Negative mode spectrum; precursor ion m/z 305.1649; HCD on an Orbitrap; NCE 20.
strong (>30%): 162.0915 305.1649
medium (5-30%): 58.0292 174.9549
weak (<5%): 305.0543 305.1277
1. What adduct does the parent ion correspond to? [M-H]-
2. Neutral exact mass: 306.1732
3. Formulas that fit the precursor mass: C13H19FN8 (+1.7 ppm), C10H20F2N8O (-2.1 ppm), C20H22N2O (-3.4 ppm); 9 CHNOPSFCl formulas within 5 ppm
4. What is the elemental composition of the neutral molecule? C20H22N2O
5. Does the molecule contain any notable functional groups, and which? amide, benzene ring, indole
6. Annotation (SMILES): Cc1cc2cc(CNC(=O)CCCc3ccccc3)ccc2[nH]1
7. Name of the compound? N-[(2-methyl-1H-indol-5-yl)methyl]-4-phenylbutanamide
